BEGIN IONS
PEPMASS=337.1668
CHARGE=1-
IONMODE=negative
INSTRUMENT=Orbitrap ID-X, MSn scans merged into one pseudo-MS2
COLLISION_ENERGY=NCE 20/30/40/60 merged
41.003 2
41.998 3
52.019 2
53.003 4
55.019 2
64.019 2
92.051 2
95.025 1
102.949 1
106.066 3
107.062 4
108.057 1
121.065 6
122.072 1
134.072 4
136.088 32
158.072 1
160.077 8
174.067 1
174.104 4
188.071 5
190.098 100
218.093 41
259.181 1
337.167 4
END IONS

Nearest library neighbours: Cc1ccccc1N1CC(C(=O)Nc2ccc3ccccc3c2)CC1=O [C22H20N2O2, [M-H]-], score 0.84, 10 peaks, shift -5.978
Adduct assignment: [M-H]-
Possible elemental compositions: C19H22N4O2 (-0.6 ppm), C19H30OS2 (+0.8 ppm), C16H26ClF3N2 (+1.2 ppm), C11H24ClFN8O (-1.4 ppm), C12H19FN10O (+4.0 ppm); 19 CHNOPSFCl formulas within 5 ppm
Assigned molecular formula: C19H22N4O2
Identify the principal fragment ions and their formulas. 218.093 C11H12N3O2-, 190.098 C10H12N3O-, 160.077 C10H10NO-, 136.088 C7H10N3-, 121.065 C6H7N3-
Peaks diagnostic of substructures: 41.998 = cyanate
Can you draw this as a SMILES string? Cc1ccc(N2CC(C(=O)Nc3c4c(nn3C)CCC4)CC2=O)cc1
